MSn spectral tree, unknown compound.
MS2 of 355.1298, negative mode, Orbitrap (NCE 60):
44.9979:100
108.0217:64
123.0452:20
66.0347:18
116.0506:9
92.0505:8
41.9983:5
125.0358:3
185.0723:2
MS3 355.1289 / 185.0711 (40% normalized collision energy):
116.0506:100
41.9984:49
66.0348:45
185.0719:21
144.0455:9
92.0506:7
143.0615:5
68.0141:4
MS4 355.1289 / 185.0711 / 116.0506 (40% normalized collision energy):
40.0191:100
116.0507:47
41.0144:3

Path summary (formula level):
C19H19N2O5-, minus C8H10O4 gives C11H9N2O-
Ion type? [M+HCOO]-. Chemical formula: C18H18N2O3. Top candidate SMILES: COc1ccccc1OCC#CCNC(=O)Nc1ccccc1.
